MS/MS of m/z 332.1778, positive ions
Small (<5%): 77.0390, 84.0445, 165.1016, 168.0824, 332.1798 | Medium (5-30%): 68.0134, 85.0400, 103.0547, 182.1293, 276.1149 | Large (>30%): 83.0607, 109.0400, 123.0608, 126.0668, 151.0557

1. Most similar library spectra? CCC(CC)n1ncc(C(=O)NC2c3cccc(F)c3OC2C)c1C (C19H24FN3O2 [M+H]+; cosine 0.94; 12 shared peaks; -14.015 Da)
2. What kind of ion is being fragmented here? [M+H]+
3. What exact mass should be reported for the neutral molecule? 331.1696
4. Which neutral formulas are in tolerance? C18H22FN3O2 (+2.8 ppm), C8H20F3N9O2 (+4.0 ppm), C17H30ClNOS (-9.5 ppm); 37 CHNOPSFCl formulas within 10 ppm
5. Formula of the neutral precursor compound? C18H22FN3O2
6. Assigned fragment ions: 151.0557 C9H8FO+; 123.0608 C8H8F+; 109.0400 C5H5N2O+; 103.0547 C8H7+; 83.0607 C4H7N2+
7. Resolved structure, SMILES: Cc1c(C(=O)NC2c3cccc(F)c3OC2C)cnn1CC(C)C
8. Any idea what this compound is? N-(7-fluoro-2-methyl-2,3-dihydro-1-benzofuran-3-yl)-5-methyl-1-(2-methylpropyl)-1H-pyrazole-4-carboxamide
9. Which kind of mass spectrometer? Bruker timsTOF Pro 2
10. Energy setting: 40 eV
11. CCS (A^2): 186.8
